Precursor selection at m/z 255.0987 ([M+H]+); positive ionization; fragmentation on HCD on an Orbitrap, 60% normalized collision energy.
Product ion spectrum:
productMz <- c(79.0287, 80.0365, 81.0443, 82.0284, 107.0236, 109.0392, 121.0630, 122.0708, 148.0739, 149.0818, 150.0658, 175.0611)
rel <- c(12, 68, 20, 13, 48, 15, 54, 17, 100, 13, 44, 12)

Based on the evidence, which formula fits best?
C12H10N6O
Groups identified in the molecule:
amide; pyridine; pyrimidine
Assigned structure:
Cc1nc2ccc(NC(=O)c3cncnc3)cn2n1
